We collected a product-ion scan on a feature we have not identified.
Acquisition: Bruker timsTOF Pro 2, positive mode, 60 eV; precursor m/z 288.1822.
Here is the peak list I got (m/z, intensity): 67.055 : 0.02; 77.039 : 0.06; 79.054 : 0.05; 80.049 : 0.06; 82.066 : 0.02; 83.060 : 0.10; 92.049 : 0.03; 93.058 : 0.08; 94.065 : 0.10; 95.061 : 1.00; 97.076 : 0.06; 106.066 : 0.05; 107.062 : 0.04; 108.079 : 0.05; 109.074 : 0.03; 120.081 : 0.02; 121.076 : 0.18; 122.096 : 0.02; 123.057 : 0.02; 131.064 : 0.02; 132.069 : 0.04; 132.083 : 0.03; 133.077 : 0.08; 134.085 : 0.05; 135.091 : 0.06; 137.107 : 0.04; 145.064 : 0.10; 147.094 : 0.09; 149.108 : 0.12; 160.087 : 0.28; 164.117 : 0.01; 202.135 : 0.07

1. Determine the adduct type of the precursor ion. [M+H]+
2. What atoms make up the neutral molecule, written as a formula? C15H21N5O
3. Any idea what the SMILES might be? Cc1cc(C2CCCN(C(=O)CCn3ccnc3)C2)n[nH]1
